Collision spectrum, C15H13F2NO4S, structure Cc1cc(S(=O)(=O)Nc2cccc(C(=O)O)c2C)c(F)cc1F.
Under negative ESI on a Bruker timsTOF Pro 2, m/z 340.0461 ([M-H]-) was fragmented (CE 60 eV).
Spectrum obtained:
MAJOR (over 30%) | 107.030 [C7H4F-] 127.036 [C7H5F2-]
MODERATE (5 to 30%) | 77.966 [NO2S-] 186.004
MINOR (up to 5%) | 87.024 [C7H3-] 105.059 [C7H7N-] 106.022 [C7H3F-] 206.009 [C7H6F2NO2S-]
Ion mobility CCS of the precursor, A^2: 172.4
